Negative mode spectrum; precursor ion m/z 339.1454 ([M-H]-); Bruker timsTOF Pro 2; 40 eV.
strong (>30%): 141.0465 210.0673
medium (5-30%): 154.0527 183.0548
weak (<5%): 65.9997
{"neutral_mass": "340.1535", "formula": "C18H20N4O3", "groups": "amide; lactam; methoxy; benzene ring; pyrazole", "smiles": "COCC1CN(C(=O)CN2Cc3c(cnn3-c3ccccc3)C2=O)C1", "name": "5-{2-[3-(methoxymethyl)azetidin-1-yl]-2-oxoethyl}-1-phenyl-1H,4H,5H,6H-pyrrolo[3,4-c]pyrazol-4-one"}
